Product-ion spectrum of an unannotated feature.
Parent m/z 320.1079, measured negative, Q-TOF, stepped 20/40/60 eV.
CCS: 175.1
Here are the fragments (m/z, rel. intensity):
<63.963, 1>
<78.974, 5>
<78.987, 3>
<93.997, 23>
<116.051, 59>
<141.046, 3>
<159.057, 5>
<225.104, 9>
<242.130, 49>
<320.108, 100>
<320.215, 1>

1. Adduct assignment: [M-H]-
2. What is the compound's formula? C15H19N3O3S
3. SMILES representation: CS(=O)(=O)N1CCCC(NC(=O)c2cc3ccccc3[nH]2)C1
